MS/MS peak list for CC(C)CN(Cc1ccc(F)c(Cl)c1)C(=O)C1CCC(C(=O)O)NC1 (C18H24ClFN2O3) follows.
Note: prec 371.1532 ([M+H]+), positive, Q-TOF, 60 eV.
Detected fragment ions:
HIGH (> 30 %): 143.0061 [C7H5ClF+]
MID (5–30 %): 82.0656 [C5H8N+], 98.0604 [C5H8NO+], 107.0296 [C7H4F+]
LOW (≤ 5 %): 108.0371 [C7H5F+], 110.0603 [C6H8NO+], 128.0714 [C6H10NO2+]
Collision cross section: 189.1
